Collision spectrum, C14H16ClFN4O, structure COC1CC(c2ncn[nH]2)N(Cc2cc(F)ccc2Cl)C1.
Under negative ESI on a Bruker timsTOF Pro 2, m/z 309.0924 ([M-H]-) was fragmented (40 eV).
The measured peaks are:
30-100%: 81.033 [C5H5O-]
5-30%: 94.040 [C4H4N3-]; 107.050; 118.042 [C6H4N3-]; 120.057 [C6H6N3-]; 122.037; 122.070 [C6H8N3-]; 133.049; 133.052 [C6H5N4-]; 146.038
0-5%: 82.031; 110.061 [C6H8NO-]
